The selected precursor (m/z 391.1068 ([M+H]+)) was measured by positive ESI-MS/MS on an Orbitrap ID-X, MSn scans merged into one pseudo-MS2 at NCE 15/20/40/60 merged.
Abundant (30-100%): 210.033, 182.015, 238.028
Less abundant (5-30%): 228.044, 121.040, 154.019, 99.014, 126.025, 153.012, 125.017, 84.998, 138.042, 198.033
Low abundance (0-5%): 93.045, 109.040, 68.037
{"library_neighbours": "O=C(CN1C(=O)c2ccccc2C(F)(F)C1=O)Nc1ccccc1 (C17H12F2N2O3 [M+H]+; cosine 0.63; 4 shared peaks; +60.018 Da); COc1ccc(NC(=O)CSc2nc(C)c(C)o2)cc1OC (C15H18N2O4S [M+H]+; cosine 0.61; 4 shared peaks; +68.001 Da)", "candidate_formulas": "C15H20F2N4O2S2 (-0.1 ppm), C17H18N4O5S (-0.7 ppm), C17H15F5N2O3 (-1.9 ppm); 87 CHNOPSFCl formulas within 5 ppm", "formula": "C17H18N4O5S", "fragments": "238.028 C9H8N3O3S+; 210.033 C8H8N3O2S+; 182.015 C7H6N2O2S+; 154.019 C6H6N2OS+; 153.012 C6H5N2OS+; 126.025 C5H6N2S+; 125.017 C5H5N2S+; 121.040 C6H5N2O+", "smiles": "COc1ccc(NC(=O)Cn2ncc3c(c2=O)N(C)C(=O)CS3)c(OC)c1"}
